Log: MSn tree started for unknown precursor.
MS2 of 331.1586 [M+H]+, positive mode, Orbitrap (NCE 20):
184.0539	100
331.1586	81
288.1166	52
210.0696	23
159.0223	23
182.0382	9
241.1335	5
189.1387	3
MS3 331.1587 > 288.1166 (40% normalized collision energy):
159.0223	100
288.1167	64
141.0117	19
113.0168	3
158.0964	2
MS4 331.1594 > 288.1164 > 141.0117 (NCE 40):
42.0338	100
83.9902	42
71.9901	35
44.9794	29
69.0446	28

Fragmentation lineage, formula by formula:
C17H23N4OS+ -(C2H5N)-> C15H18N3OS+ -(C10H13N)-> C5H5N2OS+
Question: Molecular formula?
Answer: C17H22N4OS
Question: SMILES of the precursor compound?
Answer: CNc1nc(C(=O)N2CCN(c3cccc(C)c3C)CC2)cs1
